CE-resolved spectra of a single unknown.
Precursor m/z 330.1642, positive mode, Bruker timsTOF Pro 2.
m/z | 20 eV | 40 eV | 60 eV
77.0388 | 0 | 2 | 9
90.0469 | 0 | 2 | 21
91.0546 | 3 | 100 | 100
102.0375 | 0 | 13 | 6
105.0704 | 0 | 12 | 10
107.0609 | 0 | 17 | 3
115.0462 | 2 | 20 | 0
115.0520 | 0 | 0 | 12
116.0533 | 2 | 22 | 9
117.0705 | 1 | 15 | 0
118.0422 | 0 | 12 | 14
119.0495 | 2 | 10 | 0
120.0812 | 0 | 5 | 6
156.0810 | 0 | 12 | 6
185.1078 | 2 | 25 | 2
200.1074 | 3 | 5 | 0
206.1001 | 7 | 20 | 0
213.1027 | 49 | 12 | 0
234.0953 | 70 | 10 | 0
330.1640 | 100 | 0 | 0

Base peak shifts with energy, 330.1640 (C18H24N3OS+) first, then 91.0546 (C7H7+) at the top of the ramp.
ADDUCT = [M+H]+
FORMULA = C18H23N3OS
SMILES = Cc1cc(C)n(Cc2ccc(C(=O)N3CCCSCC3)cc2)n1
